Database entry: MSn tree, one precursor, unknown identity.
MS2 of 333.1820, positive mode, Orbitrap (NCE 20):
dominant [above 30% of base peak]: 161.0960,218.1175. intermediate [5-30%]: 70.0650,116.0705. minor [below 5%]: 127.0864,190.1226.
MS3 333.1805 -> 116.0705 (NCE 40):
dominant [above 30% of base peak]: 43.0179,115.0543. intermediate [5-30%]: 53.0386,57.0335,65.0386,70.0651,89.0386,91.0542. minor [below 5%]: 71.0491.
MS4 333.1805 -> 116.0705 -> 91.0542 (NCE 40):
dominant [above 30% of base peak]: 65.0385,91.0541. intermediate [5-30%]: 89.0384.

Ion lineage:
C18H25N2O4+ -(C13H15NO2)-> C5H10NO2+
{"adduct": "[M+H]+", "formula": "C18H24N2O4", "smiles": "CC(C)(C)c1ccc(C(=O)NCC(=O)NC(C(=O)O)C2CC2)cc1", "name": "2-{2-[(4-tert-butylphenyl)formamido]acetamido}-2-cyclopropylacetic acid"}
